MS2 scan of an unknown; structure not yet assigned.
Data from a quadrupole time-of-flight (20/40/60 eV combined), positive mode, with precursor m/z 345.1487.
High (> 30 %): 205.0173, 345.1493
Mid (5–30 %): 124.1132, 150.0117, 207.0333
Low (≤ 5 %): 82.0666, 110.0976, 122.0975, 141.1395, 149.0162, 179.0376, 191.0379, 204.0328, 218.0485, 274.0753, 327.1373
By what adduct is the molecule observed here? [M+H]+. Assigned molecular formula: C18H21ClN4O. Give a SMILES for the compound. O=C(NCC1CCN(C2CC2)C1)c1cc(-c2ccccc2Cl)[nH]n1.
